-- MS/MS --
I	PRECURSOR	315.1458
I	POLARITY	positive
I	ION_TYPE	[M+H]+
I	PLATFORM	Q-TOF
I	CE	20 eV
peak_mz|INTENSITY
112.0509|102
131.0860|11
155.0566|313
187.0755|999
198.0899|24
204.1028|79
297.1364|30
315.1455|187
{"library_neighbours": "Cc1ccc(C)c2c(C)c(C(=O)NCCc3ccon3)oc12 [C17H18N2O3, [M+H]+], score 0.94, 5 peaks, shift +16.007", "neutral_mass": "314.1379", "formula": "C16H18N4O3", "fragments": "187.0755 C12H11O2+, 155.0566 C5H7N4O2+, 112.0509 C4H6N3O+", "smiles": "Cc1ccc(C)c2c(C)c(C(=O)NCCc3n[nH]c(=O)[nH]3)oc12"}
